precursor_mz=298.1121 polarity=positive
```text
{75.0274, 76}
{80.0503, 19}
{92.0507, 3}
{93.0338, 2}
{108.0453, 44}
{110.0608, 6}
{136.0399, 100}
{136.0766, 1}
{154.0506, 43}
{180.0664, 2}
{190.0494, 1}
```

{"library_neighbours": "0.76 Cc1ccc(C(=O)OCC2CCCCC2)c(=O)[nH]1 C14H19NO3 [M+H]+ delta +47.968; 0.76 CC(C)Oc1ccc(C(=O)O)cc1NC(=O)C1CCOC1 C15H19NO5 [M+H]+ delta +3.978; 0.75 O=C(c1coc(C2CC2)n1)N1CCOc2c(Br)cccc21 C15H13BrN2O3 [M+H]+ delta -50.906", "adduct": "[M+H]+", "formula": "C14H19NO4S", "precursor_ion": "C14H20NO4S+", "rdbe": "6", "smiles": "CSC(C)C(=O)Nc1cc(C(=O)O)ccc1OC(C)C", "instrument": "Bruker timsTOF Pro 2", "collision_energy": "40 eV"}
